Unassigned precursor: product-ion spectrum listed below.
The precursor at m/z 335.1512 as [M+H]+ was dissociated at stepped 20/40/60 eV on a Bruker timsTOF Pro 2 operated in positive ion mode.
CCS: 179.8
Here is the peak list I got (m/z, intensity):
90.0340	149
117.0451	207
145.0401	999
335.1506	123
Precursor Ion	C19H19N4O2+
Formula	C19H18N4O2
Rdbe	13
Groups	amide, lactam, benzene ring, pyrazole
Smiles	CN(C(=O)c1cccc2cn[nH]c12)C1CCN(c2ccccc2)C1=O
